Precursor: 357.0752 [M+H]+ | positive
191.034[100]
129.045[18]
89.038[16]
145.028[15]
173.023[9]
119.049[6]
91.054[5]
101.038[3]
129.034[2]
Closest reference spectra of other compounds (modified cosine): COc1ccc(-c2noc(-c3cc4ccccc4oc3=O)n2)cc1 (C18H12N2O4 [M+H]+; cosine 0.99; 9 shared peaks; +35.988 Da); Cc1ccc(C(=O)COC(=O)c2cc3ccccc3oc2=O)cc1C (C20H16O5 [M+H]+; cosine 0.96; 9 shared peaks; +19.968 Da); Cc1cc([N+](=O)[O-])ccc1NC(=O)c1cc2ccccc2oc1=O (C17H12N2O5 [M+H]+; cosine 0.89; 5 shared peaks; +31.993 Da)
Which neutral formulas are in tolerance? C22H12O5 (-1.5 ppm), C10H19ClF2O9 (-1.8 ppm), C15H9FN6O4 (+2.8 ppm), C15H17FN2O3S2 (+4.1 ppm); 73 CHNOPSFCl formulas within 5 ppm
What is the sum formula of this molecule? C22H12O5
Can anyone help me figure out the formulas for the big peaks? 173.023 C10H5O3+; 145.028 C9H5O2+; 119.049 C8H7O+
Detected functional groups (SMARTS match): ketone, phenol, benzene ring, furan
Structural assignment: O=C(c1cc2ccccc2oc1=O)c1coc2c1cc(O)c1ccccc12
Putative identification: 3-[(5-hydroxynaphtho[1,2-b]furan-3-yl)carbonyl]-2H-chromen-2-one
Which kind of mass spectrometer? Orbitrap ID-X
CE: 60% (normalized)
